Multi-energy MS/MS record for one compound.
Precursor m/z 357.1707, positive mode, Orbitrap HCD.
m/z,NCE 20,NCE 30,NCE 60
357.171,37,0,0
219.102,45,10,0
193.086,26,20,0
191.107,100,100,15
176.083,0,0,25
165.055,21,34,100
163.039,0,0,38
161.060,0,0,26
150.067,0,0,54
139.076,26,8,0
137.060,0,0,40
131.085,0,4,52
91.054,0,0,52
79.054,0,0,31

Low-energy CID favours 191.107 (C12H15O2+), whereas high-energy CID favours 165.055 (C9H9O3+).
adduct: [M+H]+
fragments: 219.102 C13H15O3+, 193.086 C11H13O3+, 191.107 C12H15O2+, 176.083 C11H12O2+, 165.055 C9H9O3+, 163.039 C9H7O3+, 161.060 C10H9O2+, 150.067 C9H10O2+
formula: C21H24O5
smiles: C=CCc1cc(OC)c(O)c(C(C)C(=O)c2ccc(OC)c(OC)c2)c1
name: Carinatone
main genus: Virola
